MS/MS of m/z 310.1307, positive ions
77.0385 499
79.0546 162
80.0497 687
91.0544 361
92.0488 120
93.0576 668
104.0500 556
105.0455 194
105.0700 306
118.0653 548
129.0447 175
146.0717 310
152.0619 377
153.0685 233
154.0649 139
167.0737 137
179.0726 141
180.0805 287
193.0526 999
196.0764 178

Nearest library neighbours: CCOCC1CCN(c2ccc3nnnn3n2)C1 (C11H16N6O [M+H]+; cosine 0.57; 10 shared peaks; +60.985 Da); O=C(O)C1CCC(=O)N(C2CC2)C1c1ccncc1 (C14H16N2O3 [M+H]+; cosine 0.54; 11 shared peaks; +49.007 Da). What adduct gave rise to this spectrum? [M+H]+. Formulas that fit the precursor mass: C16H15N5O2 (+2.7 ppm), C12H20FNO7 (+3.4 ppm), C15H19NO6 (+7.1 ppm); 32 CHNOPSFCl formulas within 10 ppm. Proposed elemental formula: C16H15N5O2. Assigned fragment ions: 180.0805 C13H10N+; 152.0619 C12H8+; 118.0653 C8H8N+; 104.0500 C7H6N+; 93.0576 C6H7N+; 91.0544 C7H7+; 80.0497 C5H6N+; 77.0385 C6H5+. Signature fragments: 77.0385 = phenyl. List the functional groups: amide; benzene ring. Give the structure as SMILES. Cc1ccc(Oc2ccccc2NC(=O)Cn2cnnn2)cc1. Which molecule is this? N-[2-(4-methylphenoxy)phenyl]-2-(1H-1,2,3,4-tetrazol-1-yl)acetamide. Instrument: Bruker timsTOF Pro 2. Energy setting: 60 eV. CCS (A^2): 177.1.
